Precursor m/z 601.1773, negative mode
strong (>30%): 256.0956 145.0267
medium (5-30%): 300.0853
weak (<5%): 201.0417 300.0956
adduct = [2M-H]-
formula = C14H14F3NO3
precursor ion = C28H27F6N2O6-
fragments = 300.0853 C14H13F3NO3-; 256.0956 C13H13F3NO-
groups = carboxylic acid; amide; benzene ring; piperidine; trifluoromethyl
smiles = O=C(O)C1CCCN(C(=O)c2ccc(C(F)(F)F)cc2)C1
instrument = Bruker timsTOF Pro 2
collision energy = 60 eV
ccs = 230.5
